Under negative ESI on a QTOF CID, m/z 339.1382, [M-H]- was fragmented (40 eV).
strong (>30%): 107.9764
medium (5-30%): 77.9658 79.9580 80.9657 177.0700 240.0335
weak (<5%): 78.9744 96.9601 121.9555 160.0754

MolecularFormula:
C16H24N2O4S
Predicted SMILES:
CC1CCCCN1S(=O)(=O)NCC(Cc1ccccc1)C(=O)O
